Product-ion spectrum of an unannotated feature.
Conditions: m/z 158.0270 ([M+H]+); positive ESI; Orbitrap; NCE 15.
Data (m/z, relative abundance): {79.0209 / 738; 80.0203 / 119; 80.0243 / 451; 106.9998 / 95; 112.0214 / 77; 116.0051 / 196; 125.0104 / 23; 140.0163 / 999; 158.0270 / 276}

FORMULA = C6H7NO2S
NAME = 3-(1,3-thiazol-4-yl)propanoic acid
SMILES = C(CC(=O)O)c1cscn1
